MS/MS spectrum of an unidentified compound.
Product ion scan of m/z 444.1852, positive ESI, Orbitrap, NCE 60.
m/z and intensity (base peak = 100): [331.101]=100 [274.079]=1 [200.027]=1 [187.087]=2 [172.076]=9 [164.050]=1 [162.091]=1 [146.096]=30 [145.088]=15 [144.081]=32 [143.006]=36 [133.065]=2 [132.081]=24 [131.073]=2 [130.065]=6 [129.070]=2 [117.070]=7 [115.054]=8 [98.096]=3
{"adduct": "[M+H]+", "neutral_mass": "443.1776", "precursor_ion": "C24H28ClFN3O2+", "formula": "C24H27ClFN3O2", "groups": "amide, tertiary amine, benzene ring, piperidine, aryl fluoride, aryl chloride", "smiles": "c1cccc2c1C(C(=O)N1CCCCC1)N(CC(=O)NCc1ccc(F)cc1Cl)CC2", "name": "N-[(2-CHLORO-4-FLUOROPHENYL)METHYL]-2-[1-(PIPERIDINE-1-CARBONYL)-1,2,3,4-TETRAHYDROISOQUINOLIN-2-YL]ACETAMIDE"}
